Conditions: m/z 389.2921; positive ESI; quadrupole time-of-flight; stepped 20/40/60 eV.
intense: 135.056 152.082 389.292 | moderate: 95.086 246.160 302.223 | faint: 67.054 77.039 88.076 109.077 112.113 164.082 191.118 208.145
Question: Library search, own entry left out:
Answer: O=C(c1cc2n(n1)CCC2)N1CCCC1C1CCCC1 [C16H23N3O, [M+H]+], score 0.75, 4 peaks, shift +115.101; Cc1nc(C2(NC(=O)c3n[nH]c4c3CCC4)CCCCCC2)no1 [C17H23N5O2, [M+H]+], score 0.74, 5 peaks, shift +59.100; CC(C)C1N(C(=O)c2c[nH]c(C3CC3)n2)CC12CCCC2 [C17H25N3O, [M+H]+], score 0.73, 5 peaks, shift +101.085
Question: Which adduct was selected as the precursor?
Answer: [M+H]+
Question: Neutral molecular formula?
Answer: C22H36N4O2
Question: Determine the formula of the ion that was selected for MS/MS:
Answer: C22H37N4O2+
Question: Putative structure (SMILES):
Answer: CC(C)(C)n1nc(C(=O)NCC2(N3CCOCC3)CCCCC2)cc1C1CC1
